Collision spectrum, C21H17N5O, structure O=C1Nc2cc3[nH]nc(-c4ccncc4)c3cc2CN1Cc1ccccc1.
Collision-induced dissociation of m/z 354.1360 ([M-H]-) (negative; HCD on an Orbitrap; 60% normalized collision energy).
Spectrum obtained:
M/Z	Rel. Int.	label
41.998	3	CNO-
178.053	4	C12H6N2-
194.072	100	C12H8N3-
206.059	9	C12H6N4-
219.067	2	C13H7N4-
220.075	17	C13H8N4-
221.083	87	C13H9N4-
234.078	3	C13H8N5-
248.069	2	C14H8N4O-
262.072	13	C14H8N5O-
